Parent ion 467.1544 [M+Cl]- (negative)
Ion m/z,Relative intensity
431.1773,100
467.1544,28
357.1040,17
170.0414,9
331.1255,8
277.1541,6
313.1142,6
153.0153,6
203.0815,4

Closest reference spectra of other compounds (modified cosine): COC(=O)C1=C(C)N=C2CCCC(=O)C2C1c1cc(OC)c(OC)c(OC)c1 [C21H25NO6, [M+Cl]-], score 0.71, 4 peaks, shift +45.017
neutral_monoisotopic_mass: 432.1861
What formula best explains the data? C23H26F2N2O4
List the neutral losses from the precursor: ClH (hydrogen chloride) to 431.1773
Likely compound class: Carboxylic acids and derivatives / Amino acids, peptides, and analogues
Molecular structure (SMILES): CC(NC(=O)Cc1cc(F)cc(F)c1)C(=O)NC(C(=O)OC(C)(C)C)c1ccccc1
Which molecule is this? dapt
MS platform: Orbitrap ID-X
Collision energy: 20% (normalized)
